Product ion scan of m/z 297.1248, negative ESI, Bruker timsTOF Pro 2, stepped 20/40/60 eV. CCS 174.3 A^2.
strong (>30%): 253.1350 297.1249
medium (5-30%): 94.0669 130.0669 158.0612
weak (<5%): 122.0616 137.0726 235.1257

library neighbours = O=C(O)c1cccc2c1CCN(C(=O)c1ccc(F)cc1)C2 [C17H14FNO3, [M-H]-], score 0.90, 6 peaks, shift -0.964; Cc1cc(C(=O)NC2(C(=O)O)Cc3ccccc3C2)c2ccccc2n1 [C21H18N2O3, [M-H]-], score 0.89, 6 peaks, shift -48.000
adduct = [M-H]-
formula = C17H18N2O3
precursor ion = C17H17N2O3-
fragments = 253.1350 C16H17N2O-; 158.0612 C10H8NO-; 130.0669 C9H8N-; 94.0669 C6H8N-
neutral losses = CO2 (carbon dioxide) to 253.1350
groups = carboxylic acid; amide; benzene ring
smiles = C1c2ccccc2CN(C(=O)c2ccc(C)n2C)C1C(=O)O
